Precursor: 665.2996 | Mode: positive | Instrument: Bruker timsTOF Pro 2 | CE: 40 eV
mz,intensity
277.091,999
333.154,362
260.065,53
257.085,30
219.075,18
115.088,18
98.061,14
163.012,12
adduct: [2M+H]+
neutral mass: 332.1460
formula: C14H19F3N4O2
fragments: 333.154 C14H20F3N4O2+
smiles: CC(C)(C)n1ncc(C(=O)N2CCC(C(N)=O)C2)c1C(F)(F)F
